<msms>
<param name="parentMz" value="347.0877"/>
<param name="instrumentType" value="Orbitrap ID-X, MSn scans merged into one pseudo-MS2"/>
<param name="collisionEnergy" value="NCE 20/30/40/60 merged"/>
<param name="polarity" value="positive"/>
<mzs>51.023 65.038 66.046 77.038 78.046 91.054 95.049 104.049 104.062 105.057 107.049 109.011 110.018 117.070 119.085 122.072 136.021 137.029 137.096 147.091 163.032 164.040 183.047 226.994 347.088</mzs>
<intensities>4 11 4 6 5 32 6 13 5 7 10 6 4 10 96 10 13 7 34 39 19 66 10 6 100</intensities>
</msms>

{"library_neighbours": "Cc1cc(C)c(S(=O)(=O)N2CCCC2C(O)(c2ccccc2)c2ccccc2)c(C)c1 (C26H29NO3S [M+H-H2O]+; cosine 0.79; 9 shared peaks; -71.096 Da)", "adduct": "[M+H]+", "formula": "C17H18N2O2S2", "fragments": "183.047 C9H11O2S+; 164.040 C8H8N2S+; 163.032 C8H7N2S+; 136.021 C7H6NS+; 119.085 C9H11+", "smiles": "Cc1cc(C)c(S(=O)(=O)Nc2nc3c(C)cccc3s2)c(C)c1"}
